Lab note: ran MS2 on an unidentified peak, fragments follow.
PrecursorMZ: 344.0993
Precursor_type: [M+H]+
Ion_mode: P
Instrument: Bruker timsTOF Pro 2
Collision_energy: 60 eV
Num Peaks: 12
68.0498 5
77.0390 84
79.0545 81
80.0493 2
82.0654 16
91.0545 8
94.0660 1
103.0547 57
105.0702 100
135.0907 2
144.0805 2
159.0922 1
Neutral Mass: 343.0912
Precursor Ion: C15H22NO4S2+
Fragments: 105.0702 C8H9+; 103.0547 C8H7+; 82.0654 C5H8N+; 79.0545 C6H7+; 77.0390 C6H5+
Diagnostic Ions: 77.0390 = phenyl
Formula: C15H21NO4S2
Rdbe: 6
Groups: sulfonamide; benzene ring
Smiles: Cc1ccc(S(=O)(=O)N(C2CC2)C2CCS(=O)(=O)C2)c(C)c1
Name: N-cyclopropyl-N-(1,1-dioxo-1lambda6-thiolan-3-yl)-2,4-dimethylbenzene-1-sulfonamide
